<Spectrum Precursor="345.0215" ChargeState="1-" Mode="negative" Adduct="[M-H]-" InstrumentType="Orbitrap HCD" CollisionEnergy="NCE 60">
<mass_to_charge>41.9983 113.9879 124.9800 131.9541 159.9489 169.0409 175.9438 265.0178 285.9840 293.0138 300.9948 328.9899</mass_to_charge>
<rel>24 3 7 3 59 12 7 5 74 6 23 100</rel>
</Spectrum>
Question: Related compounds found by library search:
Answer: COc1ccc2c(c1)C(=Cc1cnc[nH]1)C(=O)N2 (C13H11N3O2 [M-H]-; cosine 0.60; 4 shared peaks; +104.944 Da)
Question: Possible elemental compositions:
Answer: C7H13Cl2FN8OS (-1.8 ppm), C8H16ClF4N2O2PS (-2.0 ppm), C8H14ClF3O9 (+2.7 ppm), C17H12Cl2N2O2 (+3.4 ppm), C10H14ClF3N4S2 (-3.7 ppm); 68 CHNOPSFCl formulas within 5 ppm
Question: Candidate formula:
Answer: C17H12Cl2N2O2
Question: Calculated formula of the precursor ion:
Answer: C17H11Cl2N2O2-
Question: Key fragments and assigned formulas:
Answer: 328.9899 C16H7Cl2N2O2-, 300.9948 C15H7Cl2N2O-, 265.0178 C15H6ClN2O-, 169.0409 C10H5N2O-, 159.9489 C6H2Cl2O-, 131.9541 C5H2Cl2-, 124.9800 C6H2ClO-, 41.9983 CNO-
Question: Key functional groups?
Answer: amide; methoxy; benzene ring; pyridine; aryl chloride
Question: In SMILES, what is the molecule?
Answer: COc1c(Cl)cc(C(=O)Nc2cccc3ncccc23)cc1Cl
